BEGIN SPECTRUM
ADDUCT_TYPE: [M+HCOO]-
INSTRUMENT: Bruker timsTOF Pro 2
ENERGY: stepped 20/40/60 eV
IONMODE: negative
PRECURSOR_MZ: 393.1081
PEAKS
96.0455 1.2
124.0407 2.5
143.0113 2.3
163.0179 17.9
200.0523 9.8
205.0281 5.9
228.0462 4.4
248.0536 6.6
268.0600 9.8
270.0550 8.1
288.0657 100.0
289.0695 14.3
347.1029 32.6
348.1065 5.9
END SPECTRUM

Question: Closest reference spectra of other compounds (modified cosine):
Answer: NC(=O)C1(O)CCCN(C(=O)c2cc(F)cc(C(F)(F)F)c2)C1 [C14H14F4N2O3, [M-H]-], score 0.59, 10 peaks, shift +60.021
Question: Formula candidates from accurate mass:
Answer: C15H16F4N2O3 (+0.6 ppm), C9H22Cl2N6O4 (+5.6 ppm), C23H15F3 (-7.7 ppm), C17H23ClF2OS (-7.8 ppm), C15H24O5S2 (+9.7 ppm); 96 CHNOPSFCl formulas within 10 ppm
Question: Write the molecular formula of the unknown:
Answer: C15H16F4N2O3
Question: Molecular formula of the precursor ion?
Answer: C16H17F4N2O5-
Question: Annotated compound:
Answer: 2-{1-[3-fluoro-5-(trifluoromethyl)benzoyl]-3-hydroxypiperidin-3-yl}acetamide
Question: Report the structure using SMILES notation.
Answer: NC(=O)CC1(O)CCCN(C(=O)c2cc(F)cc(C(F)(F)F)c2)C1
